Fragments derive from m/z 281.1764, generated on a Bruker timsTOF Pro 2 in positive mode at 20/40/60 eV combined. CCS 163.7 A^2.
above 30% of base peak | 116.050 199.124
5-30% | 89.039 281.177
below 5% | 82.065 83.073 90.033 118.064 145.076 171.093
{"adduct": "[M+H]+", "formula": "C17H20N4", "smiles": "Cc1cnn(CC2CCCN2Cc2ccccc2C#N)c1"}
